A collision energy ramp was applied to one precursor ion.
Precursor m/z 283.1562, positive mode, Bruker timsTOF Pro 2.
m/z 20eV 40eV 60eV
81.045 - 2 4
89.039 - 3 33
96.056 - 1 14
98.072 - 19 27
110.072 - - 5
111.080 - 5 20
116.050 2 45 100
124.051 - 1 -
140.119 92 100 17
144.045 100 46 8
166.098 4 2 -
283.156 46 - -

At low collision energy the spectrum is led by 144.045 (C9H6NO+); at high energy, 116.050 (C8H6N+) takes over.
1. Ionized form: [M+H]+
2. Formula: C16H18N4O
3. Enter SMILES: CCCc1cc(NC(=O)c2cccc3cc[nH]c23)n(C)n1
